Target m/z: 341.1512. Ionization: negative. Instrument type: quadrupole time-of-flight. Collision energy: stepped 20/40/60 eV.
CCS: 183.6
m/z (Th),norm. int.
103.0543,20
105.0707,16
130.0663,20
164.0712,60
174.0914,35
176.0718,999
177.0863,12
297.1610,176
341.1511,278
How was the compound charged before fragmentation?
[M-H]-
Which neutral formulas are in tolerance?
C13H28Cl2N4O2 (-1.3 ppm), C19H22N2O4 (+1.5 ppm), C17H27O5P (-3.3 ppm), C14H23ClN6O2 (+4.0 ppm), C17H21F3N2O2 (+8.7 ppm); 58 CHNOPSFCl formulas within 10 ppm
Based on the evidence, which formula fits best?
C19H22N2O4
Annotate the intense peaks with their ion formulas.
297.1610 C18H21N2O2-, 176.0718 C10H10NO2-, 164.0712 C9H10NO2-
Parent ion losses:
CO2 (carbon dioxide) to 297.1610
Substructure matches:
carboxylic acid, amide, benzene ring
2D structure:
Cc1noc(C)c1C(C)CC(=O)N1Cc2ccccc2CC1C(=O)O
Known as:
2-[3-(3,5-dimethyl-1,2-oxazol-4-yl)butanoyl]-1,2,3,4-tetrahydroisoquinoline-3-carboxylic acid
